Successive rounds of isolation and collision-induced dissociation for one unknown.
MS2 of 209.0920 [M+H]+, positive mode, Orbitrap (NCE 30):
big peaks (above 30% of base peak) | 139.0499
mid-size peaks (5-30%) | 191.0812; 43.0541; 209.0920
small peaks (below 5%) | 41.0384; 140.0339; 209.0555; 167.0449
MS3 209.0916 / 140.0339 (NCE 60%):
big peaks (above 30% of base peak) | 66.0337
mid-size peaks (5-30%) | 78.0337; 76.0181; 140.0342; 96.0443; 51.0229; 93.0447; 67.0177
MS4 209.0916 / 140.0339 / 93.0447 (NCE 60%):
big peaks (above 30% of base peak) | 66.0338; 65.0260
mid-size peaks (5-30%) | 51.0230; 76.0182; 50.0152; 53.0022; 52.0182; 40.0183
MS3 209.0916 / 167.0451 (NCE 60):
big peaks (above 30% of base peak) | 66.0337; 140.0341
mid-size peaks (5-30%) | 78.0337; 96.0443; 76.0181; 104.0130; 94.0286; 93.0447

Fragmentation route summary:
C10H13N2O3+, minus C3H6 gives C7H7N2O3+
- Anyone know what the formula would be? C10H12N2O3
- Annotation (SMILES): CC(C)C(=O)Nc1cc(C(=O)O)ccn1
- Identified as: 2-isobutyramidoisonicotinic acid
